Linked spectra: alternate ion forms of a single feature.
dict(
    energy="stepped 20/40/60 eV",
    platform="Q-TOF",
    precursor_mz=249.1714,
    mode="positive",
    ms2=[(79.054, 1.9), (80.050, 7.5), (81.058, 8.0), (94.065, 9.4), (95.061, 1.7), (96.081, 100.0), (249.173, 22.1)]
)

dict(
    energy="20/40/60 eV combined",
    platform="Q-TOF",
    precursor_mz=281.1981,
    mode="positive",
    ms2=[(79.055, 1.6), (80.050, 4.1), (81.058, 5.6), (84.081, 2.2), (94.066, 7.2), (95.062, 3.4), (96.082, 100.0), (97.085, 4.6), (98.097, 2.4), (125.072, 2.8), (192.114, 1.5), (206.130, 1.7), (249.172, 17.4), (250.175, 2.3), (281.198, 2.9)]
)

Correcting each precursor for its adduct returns 280.1903 from 249.1714 as [M+H-CH3OH]+; 280.1908 from 281.1981 as [M+H]+.
{"formula": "C14H24N4O2", "fragments": "from the [M+H]+ precursor, 249.172 C13H21N4O+, 96.082 C6H10N+, 94.066 C6H8N+, 81.058 C5H7N+, 80.050 C5H6N+", "name": "2-methoxy-N-methyl-2-(1-methyl-1H-pyrazol-4-yl)-N-(1-methylpiperidin-4-yl)acetamide", "smiles": "COC(C(=O)N(C)C1CCN(C)CC1)c1cnn(C)c1"}
